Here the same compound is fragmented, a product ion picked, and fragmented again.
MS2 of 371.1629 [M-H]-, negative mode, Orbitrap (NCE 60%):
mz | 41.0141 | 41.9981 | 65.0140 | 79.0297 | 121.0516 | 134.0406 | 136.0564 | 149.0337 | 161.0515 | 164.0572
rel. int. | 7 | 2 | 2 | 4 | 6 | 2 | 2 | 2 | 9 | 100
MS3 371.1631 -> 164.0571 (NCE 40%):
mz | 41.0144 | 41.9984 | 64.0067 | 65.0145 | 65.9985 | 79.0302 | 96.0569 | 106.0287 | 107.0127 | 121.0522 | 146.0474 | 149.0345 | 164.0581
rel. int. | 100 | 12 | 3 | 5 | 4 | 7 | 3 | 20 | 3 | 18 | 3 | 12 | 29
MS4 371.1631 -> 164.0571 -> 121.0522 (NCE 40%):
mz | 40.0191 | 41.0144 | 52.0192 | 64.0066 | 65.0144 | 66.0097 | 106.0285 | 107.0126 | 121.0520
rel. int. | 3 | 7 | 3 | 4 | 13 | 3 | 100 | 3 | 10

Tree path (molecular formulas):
C18H20FN6O2- -(C12H14FNO)-> C6H6N5O- -(CHNO)-> C5H5N4-
- What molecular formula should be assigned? C18H21FN6O2
- Predicted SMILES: Cn1ncc2c(=O)[nH]c(NCC(c3ccc(F)cc3)N3CCOCC3)nc21
